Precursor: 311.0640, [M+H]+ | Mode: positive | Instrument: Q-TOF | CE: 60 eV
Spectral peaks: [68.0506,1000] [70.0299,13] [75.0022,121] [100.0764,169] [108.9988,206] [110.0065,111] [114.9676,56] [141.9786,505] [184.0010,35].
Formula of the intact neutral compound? C12H14N4O2S2
Proposed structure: COC1CNC(C(=O)Nc2nc(-c3cccs3)ns2)C1
